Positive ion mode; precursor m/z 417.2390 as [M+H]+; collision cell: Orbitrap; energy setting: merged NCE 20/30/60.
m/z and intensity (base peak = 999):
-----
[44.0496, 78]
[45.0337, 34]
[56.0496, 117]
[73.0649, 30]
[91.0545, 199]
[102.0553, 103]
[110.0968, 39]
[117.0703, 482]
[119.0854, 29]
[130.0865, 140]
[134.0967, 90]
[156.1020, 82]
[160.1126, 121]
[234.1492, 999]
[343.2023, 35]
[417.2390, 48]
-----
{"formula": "C23H32N2O5", "class": "Carboxylic acids and derivatives / Amino acids, peptides, and analogues", "smiles": "c1ccc(CCC(NC(C)C(=O)N2C(C(=O)O)CC3CCCC32)C(=O)OCC)cc1", "name": "Ramipril (Altace)"}
